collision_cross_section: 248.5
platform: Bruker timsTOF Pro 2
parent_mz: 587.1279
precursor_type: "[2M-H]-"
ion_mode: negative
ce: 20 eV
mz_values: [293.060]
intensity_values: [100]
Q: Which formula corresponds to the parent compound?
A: C13H14N2O4S
